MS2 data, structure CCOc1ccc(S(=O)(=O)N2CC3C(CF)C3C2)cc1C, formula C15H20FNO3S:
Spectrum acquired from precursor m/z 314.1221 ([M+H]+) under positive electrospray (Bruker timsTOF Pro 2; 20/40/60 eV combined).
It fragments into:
**30-100%** 199.044 [C9H11O3S+]
**5-30%** 77.040	79.055	91.055	105.071	106.042	114.072 [C6H9FN+]	115.056	123.045	135.081	151.076	314.123 [C15H21FNO3S+]
**0-5%** 105.035	107.050 [C7H7O+]	107.086	120.058
